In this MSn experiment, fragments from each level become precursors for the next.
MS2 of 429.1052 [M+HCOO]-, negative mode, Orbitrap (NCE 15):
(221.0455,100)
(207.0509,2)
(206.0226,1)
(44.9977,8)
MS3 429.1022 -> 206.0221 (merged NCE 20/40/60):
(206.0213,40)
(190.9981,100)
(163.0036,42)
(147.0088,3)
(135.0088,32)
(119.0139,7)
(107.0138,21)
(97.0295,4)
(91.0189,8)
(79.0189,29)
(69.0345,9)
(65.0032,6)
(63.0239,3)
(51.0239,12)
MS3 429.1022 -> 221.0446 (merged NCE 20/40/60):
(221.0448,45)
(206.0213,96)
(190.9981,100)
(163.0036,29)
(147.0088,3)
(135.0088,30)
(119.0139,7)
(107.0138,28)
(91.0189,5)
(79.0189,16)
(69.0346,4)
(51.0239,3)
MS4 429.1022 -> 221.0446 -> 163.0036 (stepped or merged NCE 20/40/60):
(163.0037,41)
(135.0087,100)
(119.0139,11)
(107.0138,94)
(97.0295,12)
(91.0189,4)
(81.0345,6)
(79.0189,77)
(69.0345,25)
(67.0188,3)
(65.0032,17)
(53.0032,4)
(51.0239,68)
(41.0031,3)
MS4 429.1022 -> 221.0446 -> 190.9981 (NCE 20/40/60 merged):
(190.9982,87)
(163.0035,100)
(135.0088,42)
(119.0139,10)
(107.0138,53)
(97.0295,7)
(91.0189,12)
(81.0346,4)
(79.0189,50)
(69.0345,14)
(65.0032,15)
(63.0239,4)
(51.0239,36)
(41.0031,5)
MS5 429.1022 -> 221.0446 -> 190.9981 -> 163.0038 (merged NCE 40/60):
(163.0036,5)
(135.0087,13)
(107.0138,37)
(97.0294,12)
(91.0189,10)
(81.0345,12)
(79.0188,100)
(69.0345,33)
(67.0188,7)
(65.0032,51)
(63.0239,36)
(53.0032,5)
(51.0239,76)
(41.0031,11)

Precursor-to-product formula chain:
C18H21O12- -(C8H15O7)-> C10H6O5-
C18H21O12- -(C7H12O7)-> C11H9O5- -(C3H6O)-> C8H3O4-
C18H21O12- -(C7H12O7)-> C11H9O5- -(C2H6)-> C9H3O5- -(CO)-> C8H3O4-
FORMULA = C17H20O10
CLASS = Coumarins and derivatives / Coumarin glycosides
SMILES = O(C)c1c(OC2OC(CO)C(O)C(O)C2O)c(OC)cc2ccc(=O)oc12
NAME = Calycanthoside
REPORTED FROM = Eleutherococcus senticosus, Salsola laricifolia, Artemisia minor
